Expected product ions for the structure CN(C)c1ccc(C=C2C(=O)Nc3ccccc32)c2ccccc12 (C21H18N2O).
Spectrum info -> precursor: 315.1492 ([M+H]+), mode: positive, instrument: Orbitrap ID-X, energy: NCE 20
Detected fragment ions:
# Tall, over 30%
300.1259; 315.1490
# Short, up to 5%
170.0960
